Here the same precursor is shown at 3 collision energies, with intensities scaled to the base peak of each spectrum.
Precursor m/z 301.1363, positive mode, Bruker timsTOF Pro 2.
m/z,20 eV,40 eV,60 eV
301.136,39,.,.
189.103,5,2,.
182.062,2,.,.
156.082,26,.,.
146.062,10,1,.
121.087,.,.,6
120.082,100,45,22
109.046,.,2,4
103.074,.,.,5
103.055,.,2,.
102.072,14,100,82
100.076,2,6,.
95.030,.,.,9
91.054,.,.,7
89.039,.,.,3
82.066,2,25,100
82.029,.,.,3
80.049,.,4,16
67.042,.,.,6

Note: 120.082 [C5H11FNO+] is the top peak at low CE, replaced by 82.066 [C5H8N+] once the energy is high.
adduct: [M+H]+
fragments: 156.082 C8H11FNO+; 120.082 C5H11FNO+; 102.072 C5H9FN+; 82.066 C5H8N+; 80.049 C5H6N+
formula: C14H18F2N2O3
smiles: O=C(NCCOc1ccccc1F)N1CC(F)CC1CO
